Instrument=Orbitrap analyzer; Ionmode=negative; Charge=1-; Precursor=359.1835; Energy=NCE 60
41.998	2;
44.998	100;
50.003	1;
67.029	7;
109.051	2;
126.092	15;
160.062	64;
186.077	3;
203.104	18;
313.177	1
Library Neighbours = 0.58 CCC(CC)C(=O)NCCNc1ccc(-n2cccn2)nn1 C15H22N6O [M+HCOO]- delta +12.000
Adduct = [M+HCOO]-
Candidate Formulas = C16H22N6O (-0.7 ppm), C16H30N2S2 (+0.8 ppm), C21H24F2 (+2.2 ppm), C15H26N2O5 (+3.6 ppm); 10 CHNOPSFCl formulas within 5 ppm
Formula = C16H22N6O
Smiles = O=C(NCCNc1ccc(-n2cccn2)nn1)C1CCCCC1
